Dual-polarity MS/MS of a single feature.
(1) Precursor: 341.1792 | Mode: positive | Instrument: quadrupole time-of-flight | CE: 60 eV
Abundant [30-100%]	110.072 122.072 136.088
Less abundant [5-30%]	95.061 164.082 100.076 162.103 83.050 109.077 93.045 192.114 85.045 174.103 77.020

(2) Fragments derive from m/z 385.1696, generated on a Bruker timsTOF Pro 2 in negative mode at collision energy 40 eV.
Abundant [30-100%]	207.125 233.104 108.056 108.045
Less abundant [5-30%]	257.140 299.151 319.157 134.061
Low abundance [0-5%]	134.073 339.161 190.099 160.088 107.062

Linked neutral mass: 340.1719 from 341.1792 as [M+H]+; 340.1714 from 385.1696 as [M+HCOO]-
1. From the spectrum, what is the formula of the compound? C16H22F2N4O2
2. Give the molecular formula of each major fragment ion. from the [M+HCOO]- precursor, 257.140 C14H17N4O-, 233.104 C11H13N4O2-, 207.125 C10H15N4O-, 108.056 C5H6N3-, 108.045 C6H6NO-
3. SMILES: Cc1nccc(NC2COCCC2NC(=O)CC2CC(F)(F)C2)n1
